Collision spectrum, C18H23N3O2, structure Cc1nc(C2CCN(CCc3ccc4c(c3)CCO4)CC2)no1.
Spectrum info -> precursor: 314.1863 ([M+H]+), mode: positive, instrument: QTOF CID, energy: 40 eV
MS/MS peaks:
```
[147.081,100] <C10H11O+>
[91.054,13] <C7H7+>
[119.086,11] <C9H11+>
[107.049,6] <C7H7O+>
[132.057,5] <C7H6N3+>
[128.063,3] <C10H8+>
[129.070,3] <C10H9+>
[117.070,3] <C9H9+>
```
